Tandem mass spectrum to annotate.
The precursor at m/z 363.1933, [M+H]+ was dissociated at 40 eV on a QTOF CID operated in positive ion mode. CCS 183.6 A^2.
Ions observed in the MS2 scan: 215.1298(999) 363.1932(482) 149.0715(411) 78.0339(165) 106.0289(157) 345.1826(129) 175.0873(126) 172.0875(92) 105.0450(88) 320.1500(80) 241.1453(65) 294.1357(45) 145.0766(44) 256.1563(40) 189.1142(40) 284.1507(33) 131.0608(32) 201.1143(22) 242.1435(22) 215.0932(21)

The [M+H]+ assignment implies a neutral mass of 363.1933 - 1.0073 = 362.1860 Da.
10 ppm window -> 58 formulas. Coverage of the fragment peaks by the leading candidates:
C20H22N6O +1.4 ppm, 99%
C17H23FN6O2 -1.7 ppm, 95%
C18H27N4O2P -3.1 ppm, 87%
C19H27ClN4O -3.6 ppm, 87%
Fragment-based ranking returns C20H22N6O; error = +1.4 ppm, RDBE = 13.
Fragment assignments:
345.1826 C20H21N6+, loss of water (H2O)
215.1298 C12H15N4+, loss of C8H8N2O
175.0873 C10H11N2O+, loss of C10H12N4
172.0875 C10H10N3+, loss of C10H13N3O
149.0715 C8H9N2O+, loss of C12H14N4
106.0289 C6H4NO+, loss of C14H19N5
78.0339 C5H4N+, loss of C15H19N5O
Result: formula C20H22N6O, SMILES CN(C)c1nc(N2CCN(C(=O)c3ccccn3)CC2)nc2ccccc12
